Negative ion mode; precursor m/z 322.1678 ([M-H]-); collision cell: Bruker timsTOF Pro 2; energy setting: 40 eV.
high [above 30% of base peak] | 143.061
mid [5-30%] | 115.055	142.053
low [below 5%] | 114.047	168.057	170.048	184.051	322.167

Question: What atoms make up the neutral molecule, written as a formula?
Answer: C18H21N5O
Question: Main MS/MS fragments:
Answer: 184.051 C10H6N3O-; 143.061 C9H7N2-; 142.053 C9H6N2-
Question: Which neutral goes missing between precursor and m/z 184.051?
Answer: C8H14N2
Question: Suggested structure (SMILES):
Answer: CCC(NC(=O)c1c[nH]nc1-c1ccccc1)c1cnn(CC)c1
